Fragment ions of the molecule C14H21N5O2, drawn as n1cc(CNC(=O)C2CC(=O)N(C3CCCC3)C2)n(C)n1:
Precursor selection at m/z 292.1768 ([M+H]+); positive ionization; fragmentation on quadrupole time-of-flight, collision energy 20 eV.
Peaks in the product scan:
68.050 9 [C4H6N+] / 85.077 3 [C4H9N2+] / 86.061 4 [C4H8NO+] / 98.097 40 [C6H12N+] / 113.072 3 [C5H9N2O+] / 113.083 2 [C4H9N4+] / 167.082 27 [C8H11N2O2+] / 195.088 6 [C8H11N4O2+] / 209.128 4 [C11H17N2O2+] / 224.115 42 [C9H14N5O2+] / 292.177 100 [C14H22N5O2+]
Ion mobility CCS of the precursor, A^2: 169.0
